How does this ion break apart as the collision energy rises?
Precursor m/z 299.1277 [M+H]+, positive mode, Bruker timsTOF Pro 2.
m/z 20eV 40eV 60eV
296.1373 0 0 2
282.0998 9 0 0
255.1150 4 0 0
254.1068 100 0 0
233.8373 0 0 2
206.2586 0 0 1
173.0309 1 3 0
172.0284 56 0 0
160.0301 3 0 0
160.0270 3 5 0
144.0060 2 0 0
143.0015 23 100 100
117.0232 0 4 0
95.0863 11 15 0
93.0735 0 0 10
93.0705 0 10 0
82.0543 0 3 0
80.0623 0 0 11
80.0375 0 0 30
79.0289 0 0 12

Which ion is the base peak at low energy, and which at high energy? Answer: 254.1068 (C12H17ClN3O+) and 143.0015 (C5H4ClN2O+), respectively.
Base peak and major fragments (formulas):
254.1068 C12H17ClN3O+; 172.0284 C6H7ClN3O+; 143.0015 C5H4ClN2O+; 95.0863 C7H11+; 80.0623 C6H8+; 80.0375 C4H4N2+; 79.0289 C4H3N2+
Determine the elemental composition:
C13H19ClN4O2
Proposed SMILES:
c1(C(=O)NCC2CCC(C(N)=O)CC2)c(Cl)cnn1C
